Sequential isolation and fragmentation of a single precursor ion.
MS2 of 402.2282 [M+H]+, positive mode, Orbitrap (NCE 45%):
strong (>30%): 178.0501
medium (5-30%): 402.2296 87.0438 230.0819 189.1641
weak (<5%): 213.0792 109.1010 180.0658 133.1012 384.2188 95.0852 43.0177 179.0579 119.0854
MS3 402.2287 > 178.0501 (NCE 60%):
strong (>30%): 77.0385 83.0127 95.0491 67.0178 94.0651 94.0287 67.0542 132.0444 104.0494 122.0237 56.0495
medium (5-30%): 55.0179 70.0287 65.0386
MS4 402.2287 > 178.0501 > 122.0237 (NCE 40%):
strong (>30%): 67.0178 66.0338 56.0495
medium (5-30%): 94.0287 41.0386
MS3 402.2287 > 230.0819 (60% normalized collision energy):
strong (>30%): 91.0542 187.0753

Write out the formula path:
C23H32NO5+ -(C14H24O2)-> C9H8NO3+ -(C3H4O)-> C6H4NO2+
C23H32NO5+ -(C10H20O2)-> C13H12NO3+
{"formula": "C23H31NO5", "class": "Isoindolines", "name": "Chartarlactam J", "smiles": "CC1CCC2C(C)(C)C(O)C(O)CC2(C)C12Cc1c(O)cc3c(c1O2)CNC3=O"}
